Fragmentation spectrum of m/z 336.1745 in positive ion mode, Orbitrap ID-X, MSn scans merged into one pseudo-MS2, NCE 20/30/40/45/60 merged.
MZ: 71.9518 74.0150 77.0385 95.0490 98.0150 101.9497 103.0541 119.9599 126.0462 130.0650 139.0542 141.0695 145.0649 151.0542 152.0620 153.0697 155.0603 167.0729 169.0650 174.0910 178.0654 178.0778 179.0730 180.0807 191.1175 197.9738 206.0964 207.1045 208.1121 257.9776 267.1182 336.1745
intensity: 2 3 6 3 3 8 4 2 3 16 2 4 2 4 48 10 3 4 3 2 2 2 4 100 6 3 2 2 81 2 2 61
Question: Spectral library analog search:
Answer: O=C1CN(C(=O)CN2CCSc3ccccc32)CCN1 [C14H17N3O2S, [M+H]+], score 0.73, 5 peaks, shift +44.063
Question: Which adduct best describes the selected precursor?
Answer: [M+H-H2O]+
Question: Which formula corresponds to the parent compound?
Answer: C25H23NO
Question: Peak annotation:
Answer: 208.1121 C15H14N+, 180.0807 C13H10N+, 153.0697 C12H9+, 152.0620 C12H8+, 77.0385 C6H5+
Question: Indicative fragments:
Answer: 77.0385 = phenyl
Question: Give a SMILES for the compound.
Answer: OC(c1ccc2ccccc2c1)(c1ccc2ccccc2c1)C1CCCN1
Question: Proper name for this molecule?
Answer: (R)-DI-2-NAPHTHYLPROLINOL
